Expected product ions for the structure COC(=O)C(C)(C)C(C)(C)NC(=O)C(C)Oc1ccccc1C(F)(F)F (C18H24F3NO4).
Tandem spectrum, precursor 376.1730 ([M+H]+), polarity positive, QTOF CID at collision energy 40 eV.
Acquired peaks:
274.106; 8 / 214.068; 4 / 189.053; 47 / 169.046; 4 / 166.067; 100 / 149.040; 4 / 146.061; 96 / 143.031; 8 / 119.050; 10 / 115.112; 5 / 83.086; 39 / 73.065; 39
CCS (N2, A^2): 178.5
